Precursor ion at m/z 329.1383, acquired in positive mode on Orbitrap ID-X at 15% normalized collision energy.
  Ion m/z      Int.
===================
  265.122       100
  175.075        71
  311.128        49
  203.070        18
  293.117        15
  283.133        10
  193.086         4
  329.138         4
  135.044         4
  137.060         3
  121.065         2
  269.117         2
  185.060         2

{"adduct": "[M+H]+", "candidate_formulas": "C19H20O5 (-0.2 ppm), C14H23F3O3S (-3.0 ppm), C12H17F5N4O (-3.7 ppm), C14H20F4O4 (+3.8 ppm), C12H17FN6O4 (+4.5 ppm); 26 CHNOPSFCl formulas within 5 ppm", "formula": "C19H20O5", "precursor_ion": "C19H21O5+", "neutral_losses": "H2O (water) to 311.128", "smiles": "COc1ccccc1C(=O)C(CCC(=O)O)c1ccccc1OC"}
